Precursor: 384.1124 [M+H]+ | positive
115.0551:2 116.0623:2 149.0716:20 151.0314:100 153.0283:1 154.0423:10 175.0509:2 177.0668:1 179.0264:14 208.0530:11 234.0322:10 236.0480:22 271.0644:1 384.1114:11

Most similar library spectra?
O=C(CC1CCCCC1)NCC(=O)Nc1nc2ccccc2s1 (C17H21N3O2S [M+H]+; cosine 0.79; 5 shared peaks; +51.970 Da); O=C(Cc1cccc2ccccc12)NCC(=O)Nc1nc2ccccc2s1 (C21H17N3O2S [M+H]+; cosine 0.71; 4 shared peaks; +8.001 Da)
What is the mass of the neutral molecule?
383.1037
Formula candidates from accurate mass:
C13H20F3N5OS2 (-2.6 ppm), C20H18ClN3O3 (+3.8 ppm), C14H19ClN7O2P (+6.5 ppm); 141 CHNOPSFCl formulas within 10 ppm
MolecularFormula:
C20H18ClN3O3
Identify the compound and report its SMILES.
COc1ccccc1-c1noc(C2CC(=O)N(C)C2c2cccc(Cl)c2)n1
Instrument:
Bruker timsTOF Pro 2
Energy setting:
20 eV
CCS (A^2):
190.2
